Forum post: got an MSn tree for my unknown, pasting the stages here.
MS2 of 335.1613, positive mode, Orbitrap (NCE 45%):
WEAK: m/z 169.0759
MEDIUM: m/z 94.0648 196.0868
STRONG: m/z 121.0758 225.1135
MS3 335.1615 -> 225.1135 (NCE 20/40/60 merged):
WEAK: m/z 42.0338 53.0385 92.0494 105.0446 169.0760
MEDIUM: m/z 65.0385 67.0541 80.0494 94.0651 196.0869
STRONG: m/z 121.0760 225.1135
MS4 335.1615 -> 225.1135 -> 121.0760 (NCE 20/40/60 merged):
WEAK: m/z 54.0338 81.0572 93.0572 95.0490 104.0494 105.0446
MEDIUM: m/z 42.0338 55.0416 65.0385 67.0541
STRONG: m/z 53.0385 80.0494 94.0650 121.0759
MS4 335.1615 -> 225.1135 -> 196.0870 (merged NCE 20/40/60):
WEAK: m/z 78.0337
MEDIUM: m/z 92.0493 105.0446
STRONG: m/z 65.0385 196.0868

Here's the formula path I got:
C18H19N6O+ -(C5H6N2O)-> C13H13N4+ -(C6H4N2)-> C7H9N2+
C18H19N6O+ -(C5H6N2O)-> C13H13N4+ -(CH3N)-> C12H10N3+
adduct: [M+H]+
formula: C18H18N6O
smiles: C1CC1c1noc(CNc2nc(-c3cccnc3)nc3c2CCC3)n1
